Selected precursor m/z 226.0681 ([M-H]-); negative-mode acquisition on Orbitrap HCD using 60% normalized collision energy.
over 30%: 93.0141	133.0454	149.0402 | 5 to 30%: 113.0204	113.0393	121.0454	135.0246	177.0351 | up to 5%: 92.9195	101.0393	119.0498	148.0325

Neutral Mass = 227.0758
Precursor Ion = C11H10F2NO2-
Fragments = 149.0402 C9H6FO-; 133.0454 C9H6F-; 93.0141 C6H2F-
Formula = C11H11F2NO2
Rdbe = 6
Groups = carboxylic acid; secondary amine; benzene ring; pyrrolidine; aryl fluoride
Name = (3S,4R)-4-(2,4-DIFLUOROPHENYL)PYRROLIDINE-3-CARBOXYLIC ACID
Smiles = O=C(O)C1CNCC1c1ccc(F)cc1F
